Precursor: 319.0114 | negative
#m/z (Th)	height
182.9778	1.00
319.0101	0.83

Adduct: [M-H]-
Candidate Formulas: C15H10ClFN2OS (+0.1 ppm), C14H12Cl2F2O2 (+1.4 ppm), C11H11F2N2O3PS (-2.9 ppm), C13H9N2O6P (-3.6 ppm), C10H5ClN8O3 (+4.3 ppm); 46 CHNOPSFCl formulas within 5 ppm
Formula: C15H10ClFN2OS
Smiles: O=C(Cc1ccc(F)cc1)Nc1nc2c(Cl)cccc2s1
Instrument: Orbitrap ID-X
Collision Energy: NCE 20%
